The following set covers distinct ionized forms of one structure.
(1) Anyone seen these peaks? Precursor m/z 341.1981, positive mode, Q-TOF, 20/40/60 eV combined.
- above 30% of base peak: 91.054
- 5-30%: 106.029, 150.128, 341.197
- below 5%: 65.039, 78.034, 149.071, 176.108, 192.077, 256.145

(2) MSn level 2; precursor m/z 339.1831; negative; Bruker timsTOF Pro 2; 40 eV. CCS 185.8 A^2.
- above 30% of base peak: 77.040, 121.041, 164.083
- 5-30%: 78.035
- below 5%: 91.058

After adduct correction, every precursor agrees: 340.1908 from 341.1981 as [M+H]+, 340.1904 from 339.1831 as [M-H]-.
Formula: C19H24N4O2
Can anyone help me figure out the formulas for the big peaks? from the [M-H]- precursor, 164.083 C8H10N3O-; 121.041 C6H5N2O-; 78.035 C5H4N-; 77.040 C6H5-
Enter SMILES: CC(C)N(Cc1ccccc1)C(=O)NCCNC(=O)c1cccnc1
Substance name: N-(2-{[benzyl(propan-2-yl)carbamoyl]amino}ethyl)pyridine-3-carboxamide
